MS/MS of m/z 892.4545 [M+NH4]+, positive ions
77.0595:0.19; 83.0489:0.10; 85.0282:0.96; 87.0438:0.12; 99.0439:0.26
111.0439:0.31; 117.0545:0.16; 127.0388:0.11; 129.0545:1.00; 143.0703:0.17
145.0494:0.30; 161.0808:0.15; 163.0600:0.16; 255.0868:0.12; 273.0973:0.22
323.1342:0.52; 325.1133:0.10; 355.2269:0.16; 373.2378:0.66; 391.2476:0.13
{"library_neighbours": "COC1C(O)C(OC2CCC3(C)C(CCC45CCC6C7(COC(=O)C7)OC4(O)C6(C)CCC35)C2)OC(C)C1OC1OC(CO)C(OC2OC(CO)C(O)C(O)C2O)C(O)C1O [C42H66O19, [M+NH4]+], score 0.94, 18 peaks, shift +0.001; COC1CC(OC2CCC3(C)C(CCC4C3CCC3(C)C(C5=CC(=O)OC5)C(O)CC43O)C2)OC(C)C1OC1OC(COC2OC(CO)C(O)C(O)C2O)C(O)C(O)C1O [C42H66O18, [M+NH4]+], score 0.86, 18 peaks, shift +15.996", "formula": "C42H66O19", "fragments": "373.2378 C23H33O4+; 129.0545 C6H9O3+; 85.0282 C4H5O2+", "class": "Steroid lactones", "smiles": "COC1C(O)C(OC2CCC3(C)C(CCC4C3CCC35COC6(COC(=O)C6)C3CCC45O)C2)OC(C)C1OC1OC(CO)C(OC2OC(CO)C(O)C(O)C2O)C(O)C1O", "instrument": "Orbitrap ID-X", "collision_energy": "NCE 20"}
